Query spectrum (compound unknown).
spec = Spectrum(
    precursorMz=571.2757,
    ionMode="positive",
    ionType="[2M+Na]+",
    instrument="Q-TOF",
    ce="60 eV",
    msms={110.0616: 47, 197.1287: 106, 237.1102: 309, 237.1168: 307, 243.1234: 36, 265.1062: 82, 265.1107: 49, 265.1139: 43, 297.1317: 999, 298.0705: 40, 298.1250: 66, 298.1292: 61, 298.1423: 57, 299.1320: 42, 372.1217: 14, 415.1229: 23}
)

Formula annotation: C14H18N4O2. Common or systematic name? 2-methoxy-2-phenyl-N-[5-(propan-2-yl)-4H-1,2,4-triazol-3-yl]acetamide. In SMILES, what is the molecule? COC(C(=O)Nc1nnc(C(C)C)[nH]1)c1ccccc1.
